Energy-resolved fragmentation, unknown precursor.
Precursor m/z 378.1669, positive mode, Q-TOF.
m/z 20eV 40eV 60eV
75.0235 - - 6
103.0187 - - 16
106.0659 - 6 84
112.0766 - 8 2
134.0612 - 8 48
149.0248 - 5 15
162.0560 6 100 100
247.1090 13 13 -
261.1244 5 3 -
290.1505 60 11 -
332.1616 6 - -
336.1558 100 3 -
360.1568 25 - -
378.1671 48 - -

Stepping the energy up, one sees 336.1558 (C16H22N3O5+) lose its lead to 162.0560 (C9H8NO2+).
Q: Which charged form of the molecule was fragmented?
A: [M+H]+
Q: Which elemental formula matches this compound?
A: C18H23N3O6
Q: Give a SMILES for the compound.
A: CNC(=O)c1cccc(C(=O)N2CCOC(CN(CC(=O)O)C(C)=O)C2)c1
